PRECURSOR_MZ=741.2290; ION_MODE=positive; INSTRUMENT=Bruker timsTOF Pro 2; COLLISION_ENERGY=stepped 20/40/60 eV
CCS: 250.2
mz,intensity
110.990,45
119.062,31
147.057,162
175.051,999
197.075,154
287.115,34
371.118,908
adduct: [2M+H]+
formula: C18H18N4O3S
precursor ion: C36H37N8O6S2+
fragments: 197.075 C9H13N2OS+, 147.057 C8H7N2O+, 110.990 C5H3OS+
smiles: Cc1ccn(CC(=O)N2CCN(C(=O)c3cccs3)CC2)c(=O)c1C#N
